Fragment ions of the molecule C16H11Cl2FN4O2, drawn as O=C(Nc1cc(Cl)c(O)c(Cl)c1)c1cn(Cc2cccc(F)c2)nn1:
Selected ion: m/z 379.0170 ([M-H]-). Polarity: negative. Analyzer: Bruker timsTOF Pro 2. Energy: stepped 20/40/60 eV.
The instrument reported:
ion at 174.9598, 299
ion at 176.0519, 442
ion at 185.9523, 308 [C7H2Cl2NO-]
ion at 198.9598, 218
ion at 241.9653, 190
ion at 315.0345, 274
ion at 379.0169, 999 [C16H10Cl2FN4O2-]
CCS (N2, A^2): 174.2
